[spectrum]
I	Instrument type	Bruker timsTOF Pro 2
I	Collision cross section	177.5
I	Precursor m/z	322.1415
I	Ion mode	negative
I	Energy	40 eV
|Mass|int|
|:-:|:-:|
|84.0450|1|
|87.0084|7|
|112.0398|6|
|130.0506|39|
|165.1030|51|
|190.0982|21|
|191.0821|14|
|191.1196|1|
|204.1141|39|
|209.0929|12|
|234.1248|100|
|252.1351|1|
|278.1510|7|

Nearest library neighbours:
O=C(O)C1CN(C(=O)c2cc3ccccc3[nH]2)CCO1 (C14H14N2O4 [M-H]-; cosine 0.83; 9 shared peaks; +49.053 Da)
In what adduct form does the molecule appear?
[M-H]-
Top-ranked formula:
C15H21N3O5
MS2 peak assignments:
234.1248 C12H16N3O2-; 204.1141 C11H14N3O-; 190.0982 C10H12N3O-; 165.1030 C9H13N2O-; 130.0506 C5H8NO3-
Can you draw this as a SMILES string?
C1COC(C(=O)O)CN1C(=O)c1c(C)nc(C(C)(C)C)[nH]c1=O
